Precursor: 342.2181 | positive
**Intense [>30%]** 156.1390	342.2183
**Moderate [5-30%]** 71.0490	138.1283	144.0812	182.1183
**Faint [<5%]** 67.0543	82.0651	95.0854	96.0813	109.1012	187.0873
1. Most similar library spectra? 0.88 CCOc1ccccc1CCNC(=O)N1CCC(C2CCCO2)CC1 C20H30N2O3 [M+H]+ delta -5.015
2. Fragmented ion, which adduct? [M+H]+
3. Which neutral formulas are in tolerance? C13H27N9S (-0.6 ppm), C20H27N3O2 (+1.5 ppm), C15H33FNO4P (-6.7 ppm), C13H32N3O5P (+8.4 ppm); 29 CHNOPSFCl formulas within 10 ppm
4. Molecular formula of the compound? C20H27N3O2
5. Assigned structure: O=C(NCCc1cccc2[nH]ccc12)N1CCC(C2CCCO2)CC1
6. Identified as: N-[2-(1H-indol-4-yl)ethyl]-4-(oxolan-2-yl)piperidine-1-carboxamide
7. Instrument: Bruker timsTOF Pro 2
8. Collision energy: 20/40/60 eV combined
9. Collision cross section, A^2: 181.0
